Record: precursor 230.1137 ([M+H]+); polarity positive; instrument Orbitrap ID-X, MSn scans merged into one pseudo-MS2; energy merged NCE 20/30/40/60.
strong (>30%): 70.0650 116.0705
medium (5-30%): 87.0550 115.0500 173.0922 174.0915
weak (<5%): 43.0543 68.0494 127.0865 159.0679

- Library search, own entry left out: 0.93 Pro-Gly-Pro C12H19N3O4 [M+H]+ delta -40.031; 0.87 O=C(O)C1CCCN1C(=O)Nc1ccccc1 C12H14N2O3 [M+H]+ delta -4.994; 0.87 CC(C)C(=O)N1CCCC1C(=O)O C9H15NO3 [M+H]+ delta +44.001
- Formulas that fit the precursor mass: C9H15N3O4 (+0.7 ppm), C7H17F2N3OS (+1.7 ppm), C6H16FN3O5 (-4.3 ppm)
- Elemental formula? C9H15N3O4
- Structure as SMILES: N(CC(=O)N1CCCC1C(=O)O)C(=O)CN
- Compound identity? H-Gly-Gly-Pro-OH
